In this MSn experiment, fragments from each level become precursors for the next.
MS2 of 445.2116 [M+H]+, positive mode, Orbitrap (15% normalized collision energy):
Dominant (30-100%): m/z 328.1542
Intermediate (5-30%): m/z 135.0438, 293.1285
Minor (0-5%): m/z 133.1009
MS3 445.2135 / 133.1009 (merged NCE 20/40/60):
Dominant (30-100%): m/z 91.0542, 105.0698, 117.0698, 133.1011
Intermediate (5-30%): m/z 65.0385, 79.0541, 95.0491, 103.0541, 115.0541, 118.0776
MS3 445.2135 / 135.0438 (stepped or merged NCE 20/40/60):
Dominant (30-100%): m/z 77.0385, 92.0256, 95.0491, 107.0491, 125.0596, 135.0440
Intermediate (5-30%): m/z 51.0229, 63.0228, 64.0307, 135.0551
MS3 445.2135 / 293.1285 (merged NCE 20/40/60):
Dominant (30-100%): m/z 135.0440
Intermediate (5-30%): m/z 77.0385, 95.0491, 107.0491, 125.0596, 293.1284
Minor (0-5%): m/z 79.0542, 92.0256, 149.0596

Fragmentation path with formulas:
C27H29N2O4+, minus C17H16N2O4 gives C10H13+
C27H29N2O4+, minus C19H22N2O2 gives C8H7O2+
C27H29N2O4+, minus C9H12O2 gives C18H17N2O2+
Question: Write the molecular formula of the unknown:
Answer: C27H28N2O4
Question: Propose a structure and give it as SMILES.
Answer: CCOc1ccc(C(CNC(=O)c2cccc(OC)c2)c2c[nH]c3ccccc23)cc1OC
